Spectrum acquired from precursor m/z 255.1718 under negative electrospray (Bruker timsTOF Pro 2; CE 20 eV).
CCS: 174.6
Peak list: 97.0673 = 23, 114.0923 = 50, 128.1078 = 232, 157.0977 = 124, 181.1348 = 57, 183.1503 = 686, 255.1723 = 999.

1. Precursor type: [M-H]-
2. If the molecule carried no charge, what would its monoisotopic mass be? 256.1787
3. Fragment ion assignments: 183.1503 C10H19N2O-, 181.1348 C10H17N2O-, 157.0977 C7H13N2O2-, 128.1078 C7H14NO-, 114.0923 C6H12NO-
4. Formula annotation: C13H24N2O3
5. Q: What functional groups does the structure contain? carboxylic acid, amide, tertiary amine, piperazine
6. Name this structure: 3-[4-(4-methylpentanoyl)piperazin-1-yl]propanoic acid
7. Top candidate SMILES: CC(C)CCC(=O)N1CCN(CCC(=O)O)CC1
